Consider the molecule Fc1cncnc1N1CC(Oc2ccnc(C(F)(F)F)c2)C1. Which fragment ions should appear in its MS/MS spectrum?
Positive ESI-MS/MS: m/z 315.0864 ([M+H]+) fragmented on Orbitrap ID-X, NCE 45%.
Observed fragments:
intense [> 30 %]: m/z 126.0461 [C5H5FN3+] 152.0617 [C7H7FN3+]
moderate [5–30 %]: m/z 114.0460 [C4H5FN3+] 132.0555 [C7H6N3+] 182.0412 [C9H6F2NO+] 315.0865 [C13H11F4N4O+]
faint [≤ 5 %]: m/z 99.0351 [C4H4FN2+] 124.0305 [C5H3FN3+]
